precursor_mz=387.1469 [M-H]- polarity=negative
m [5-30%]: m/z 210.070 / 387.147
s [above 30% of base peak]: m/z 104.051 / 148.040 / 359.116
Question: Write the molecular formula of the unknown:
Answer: C22H20N4O3
Question: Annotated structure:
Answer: c1c(C2CCC2)nn(-c2ccccc2)c1NC(=O)c1cccc2c1oc(=O)n2C
Question: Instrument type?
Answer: Bruker timsTOF Pro 2
Question: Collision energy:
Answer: 40 eV
Question: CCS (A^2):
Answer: 201.0
